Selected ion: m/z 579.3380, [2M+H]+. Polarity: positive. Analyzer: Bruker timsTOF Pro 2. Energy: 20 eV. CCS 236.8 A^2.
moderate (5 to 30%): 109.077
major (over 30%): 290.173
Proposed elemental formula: C13H19N7O
State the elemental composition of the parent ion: C26H39N14O2+
Annotate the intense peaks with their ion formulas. 290.173 C13H20N7O+; 109.077 C6H9N2+
Substructures: amide; pyrazole
Structure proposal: CCn1cc(CN(C)C(=O)c2nc3n(n2)CCCN3)cn1
